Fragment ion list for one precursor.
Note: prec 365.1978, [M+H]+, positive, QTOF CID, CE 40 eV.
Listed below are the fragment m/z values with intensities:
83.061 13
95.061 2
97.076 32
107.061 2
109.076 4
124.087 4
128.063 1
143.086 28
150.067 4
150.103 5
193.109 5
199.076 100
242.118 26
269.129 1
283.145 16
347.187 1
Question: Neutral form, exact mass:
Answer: 364.1899
Question: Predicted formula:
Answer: C21H24N4O2
Question: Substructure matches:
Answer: amide; secondary amine; benzene ring; piperazine; furan; imidazole
Question: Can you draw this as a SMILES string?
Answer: c1cc(CC)ccc1-c1ccc(C(=O)N2CCNCC2c2nccn2C)o1
